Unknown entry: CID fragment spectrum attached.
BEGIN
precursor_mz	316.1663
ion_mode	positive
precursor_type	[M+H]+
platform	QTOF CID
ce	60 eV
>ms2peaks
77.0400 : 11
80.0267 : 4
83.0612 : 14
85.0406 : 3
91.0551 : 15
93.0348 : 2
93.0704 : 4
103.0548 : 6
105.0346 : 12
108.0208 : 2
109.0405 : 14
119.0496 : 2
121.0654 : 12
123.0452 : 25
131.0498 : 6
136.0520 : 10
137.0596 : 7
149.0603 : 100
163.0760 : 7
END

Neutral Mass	315.1583
Precursor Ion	C17H22N3O3+
Fragments	149.0603 C9H9O2+, 123.0452 C7H7O2+, 109.0405 C5H5N2O+, 91.0551 C7H7+, 83.0612 C4H7N2+
Diagnostic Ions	91.0551 = benzyl/tropylium, 77.0400 = phenyl
Formula	C17H21N3O3
Rdbe	9
Groups	amide; benzene ring; pyrazole
Smiles	Cc1[nH]ncc1C(=O)NC(c1ccc2c(c1)OCCO2)C(C)C
